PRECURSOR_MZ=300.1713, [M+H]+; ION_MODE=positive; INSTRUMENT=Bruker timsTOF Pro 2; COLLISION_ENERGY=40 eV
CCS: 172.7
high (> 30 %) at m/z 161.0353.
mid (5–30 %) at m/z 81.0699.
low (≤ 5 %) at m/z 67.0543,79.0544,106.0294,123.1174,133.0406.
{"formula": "C17H21N3O2", "smiles": "O=C(NC1C2CCCC1CCC2)c1n[nH]c2ccc(O)cc12"}
